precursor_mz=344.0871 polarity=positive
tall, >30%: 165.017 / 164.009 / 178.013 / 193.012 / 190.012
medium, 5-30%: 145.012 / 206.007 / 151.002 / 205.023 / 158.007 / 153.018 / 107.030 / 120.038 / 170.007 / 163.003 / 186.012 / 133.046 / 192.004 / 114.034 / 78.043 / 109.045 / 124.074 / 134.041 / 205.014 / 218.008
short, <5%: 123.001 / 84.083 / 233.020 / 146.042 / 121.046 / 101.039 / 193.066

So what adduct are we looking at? [M+H-CH3OH]+. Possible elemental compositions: C18H18FN3O3S (+2.0 ppm), C15H17ClF3N5O (-3.6 ppm), C15H19F6NOS (-8.3 ppm), C17H17F4NO4 (-8.9 ppm); 119 CHNOPSFCl formulas within 10 ppm. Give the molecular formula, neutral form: C18H18FN3O3S. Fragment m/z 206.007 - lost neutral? C7H10N2O. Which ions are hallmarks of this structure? 109.045 = fluorobenzyl. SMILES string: COCc1c(C(=O)N2CCCCC2c2ncon2)sc2cccc(F)c12. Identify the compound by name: 1-[4-fluoro-3-(methoxymethyl)-1-benzothiophene-2-carbonyl]-2-(1,2,4-oxadiazol-3-yl)piperidine. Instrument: Bruker timsTOF Pro 2. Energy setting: 60 eV. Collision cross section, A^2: 181.3.
